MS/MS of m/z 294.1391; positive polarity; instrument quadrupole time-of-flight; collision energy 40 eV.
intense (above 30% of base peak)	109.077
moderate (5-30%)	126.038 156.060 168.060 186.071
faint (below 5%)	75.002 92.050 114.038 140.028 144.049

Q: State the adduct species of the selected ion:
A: [M+H]+
Q: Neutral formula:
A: C13H19N5OS
Q: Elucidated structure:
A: Cc1nc(CNc2nc(C3CCOCC3)ns2)[nH]c1C
Q: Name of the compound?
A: N-[(4,5-dimethyl-1H-imidazol-2-yl)methyl]-3-(oxan-4-yl)-1,2,4-thiadiazol-5-amine
